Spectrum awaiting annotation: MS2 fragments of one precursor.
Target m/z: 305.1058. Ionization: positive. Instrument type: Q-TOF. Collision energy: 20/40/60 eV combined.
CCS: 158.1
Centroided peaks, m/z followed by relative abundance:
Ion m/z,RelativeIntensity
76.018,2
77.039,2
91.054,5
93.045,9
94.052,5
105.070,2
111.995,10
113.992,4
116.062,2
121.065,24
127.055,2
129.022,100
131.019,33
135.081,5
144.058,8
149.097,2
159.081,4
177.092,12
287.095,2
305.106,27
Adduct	[M+H]+
Precursor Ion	C16H18ClN2O2+
Fragments	177.092 C11H13O2+; 129.022 C5H6ClN2+; 121.065 C8H9O+
Formula	C16H17ClN2O2
Smiles	C(CCC(=O)Nc1ncccc1Cl)c1ccc(OC)cc1
